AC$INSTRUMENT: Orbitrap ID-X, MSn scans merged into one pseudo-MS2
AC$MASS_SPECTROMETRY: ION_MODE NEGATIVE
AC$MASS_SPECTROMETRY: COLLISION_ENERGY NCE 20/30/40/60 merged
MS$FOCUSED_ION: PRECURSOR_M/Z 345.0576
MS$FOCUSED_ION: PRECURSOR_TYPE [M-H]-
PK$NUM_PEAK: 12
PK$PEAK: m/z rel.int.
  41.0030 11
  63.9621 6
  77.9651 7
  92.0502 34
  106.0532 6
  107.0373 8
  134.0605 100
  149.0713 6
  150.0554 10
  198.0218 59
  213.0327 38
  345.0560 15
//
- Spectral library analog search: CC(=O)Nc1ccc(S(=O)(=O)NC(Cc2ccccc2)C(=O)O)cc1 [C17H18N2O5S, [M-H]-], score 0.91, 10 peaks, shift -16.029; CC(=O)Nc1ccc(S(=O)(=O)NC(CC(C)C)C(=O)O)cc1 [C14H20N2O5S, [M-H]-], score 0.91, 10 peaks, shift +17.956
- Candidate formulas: C14H11FN6O2S (+0.2 ppm), C13H18N2O5S2 (-2.4 ppm), C13H12F6O4 (+2.6 ppm), C11H18ClF2N2O4P (-3.5 ppm), C13H10N6O6 (-3.8 ppm); 57 CHNOPSFCl formulas within 5 ppm
- Which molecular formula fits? C13H18N2O5S2
- Top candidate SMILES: CSCCC(NS(=O)(=O)c1ccc(NC(C)=O)cc1)C(=O)O
